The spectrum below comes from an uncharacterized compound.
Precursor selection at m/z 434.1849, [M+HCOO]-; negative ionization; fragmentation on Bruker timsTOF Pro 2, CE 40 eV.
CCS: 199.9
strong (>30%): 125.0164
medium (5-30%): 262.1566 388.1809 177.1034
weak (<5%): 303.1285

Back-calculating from [M+HCOO]-, 434.1849 - 44.9982 yields a neutral mass of 389.1867 Da.
Taking C21H28ClN3O2 from the 76 candidates at 10 ppm (-0.8 ppm error, RDBE 9).
Going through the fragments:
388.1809 C21H27ClN3O2-, loss of formic acid from the adduct (CH2O2)
262.1566 C14H20N3O2-, loss of C8H9ClO2
177.1034 C10H13N2O-, loss of C12H16ClNO3
125.0164 C7H6Cl-, loss of C15H23N3O4
Give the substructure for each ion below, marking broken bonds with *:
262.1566 *C1(NC(=O)Cc2c(CC)nn(C)c2CC)CCOC1
177.1034 *C(=O)Cc1c(CC)nn(C)c1CC
125.0164 *Cc1ccc(Cl)cc1
The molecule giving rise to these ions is CCc1nn(C)c(CC)c1CC(=O)NC1(Cc2ccc(Cl)cc2)CCOC1 (C21H28ClN3O2).
